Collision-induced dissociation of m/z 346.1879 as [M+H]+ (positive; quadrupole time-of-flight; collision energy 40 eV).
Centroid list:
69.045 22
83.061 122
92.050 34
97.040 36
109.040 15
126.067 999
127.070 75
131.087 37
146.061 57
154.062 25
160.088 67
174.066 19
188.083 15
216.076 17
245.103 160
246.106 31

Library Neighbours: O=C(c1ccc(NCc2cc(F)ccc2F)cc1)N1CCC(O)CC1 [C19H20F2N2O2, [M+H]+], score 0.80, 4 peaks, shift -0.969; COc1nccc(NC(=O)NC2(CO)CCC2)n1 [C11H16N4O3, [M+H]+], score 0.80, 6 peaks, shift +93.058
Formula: C17H23N5O3
Smiles: CC1NC(C(=O)NCC(=O)NC(C)(C)C)=NN(c2ccccc2)C1=O
Name: N-tert-butyl-2-[(5-methyl-6-oxo-1-phenyl-1,4,5,6-tetrahydro-1,2,4-triazin-3-yl)formamido]acetamide
